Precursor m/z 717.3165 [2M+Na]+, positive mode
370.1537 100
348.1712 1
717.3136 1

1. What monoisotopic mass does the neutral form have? 347.1634
2. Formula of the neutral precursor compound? C21H21N3O2
3. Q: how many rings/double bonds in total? 13
4. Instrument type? Bruker timsTOF Pro 2
5. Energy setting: 20 eV
6. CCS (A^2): 273.0
